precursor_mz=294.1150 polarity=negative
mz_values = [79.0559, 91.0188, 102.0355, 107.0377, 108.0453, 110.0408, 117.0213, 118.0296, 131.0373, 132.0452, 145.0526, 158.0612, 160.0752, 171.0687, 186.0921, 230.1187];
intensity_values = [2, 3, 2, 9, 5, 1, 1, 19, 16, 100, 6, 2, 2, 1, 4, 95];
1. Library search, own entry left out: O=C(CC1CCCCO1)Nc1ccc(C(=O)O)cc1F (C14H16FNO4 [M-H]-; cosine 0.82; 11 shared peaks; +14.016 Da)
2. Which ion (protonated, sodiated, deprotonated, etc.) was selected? [M-H]-
3. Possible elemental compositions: C15H18FNO4 (+1.0 ppm), C8H18FN7O2S (-1.3 ppm), C11H23ClN3O2P (+2.2 ppm), C6H17F4N7S (+6.9 ppm), C13H18ClN5O (+7.8 ppm); 27 CHNOPSFCl formulas within 10 ppm
4. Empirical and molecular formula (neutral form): C15H18FNO4
5. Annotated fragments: 230.1187 C14H16NO2-; 132.0452 C8H6NO-; 118.0296 C7H4NO-
6. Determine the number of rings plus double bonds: 7
7. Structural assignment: CC1CCC(CCC(=O)Nc2ccc(C(=O)O)cc2F)O1
8. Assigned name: 3-fluoro-4-[3-(5-methyloxolan-2-yl)propanamido]benzoic acid
9. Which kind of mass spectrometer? Bruker timsTOF Pro 2
10. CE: 40 eV
11. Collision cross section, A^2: 176.1
